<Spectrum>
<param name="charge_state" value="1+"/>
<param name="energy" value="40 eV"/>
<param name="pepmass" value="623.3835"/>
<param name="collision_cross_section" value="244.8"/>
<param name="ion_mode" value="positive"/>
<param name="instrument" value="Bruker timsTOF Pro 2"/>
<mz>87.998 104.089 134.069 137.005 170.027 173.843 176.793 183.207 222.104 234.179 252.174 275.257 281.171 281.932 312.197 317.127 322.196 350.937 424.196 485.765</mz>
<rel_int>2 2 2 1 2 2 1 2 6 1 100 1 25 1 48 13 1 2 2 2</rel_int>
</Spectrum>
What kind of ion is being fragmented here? [2M+H]+
Identify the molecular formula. C20H25NO2
Give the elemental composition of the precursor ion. C40H51N2O4+
Exercise: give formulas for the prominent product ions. 312.197 C20H26NO2+, 252.174 C18H22N+, 222.104 C16H14O+
Predicted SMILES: O=C(NCC(c1ccccc1)C(C)C)C(OC)c1ccccc1
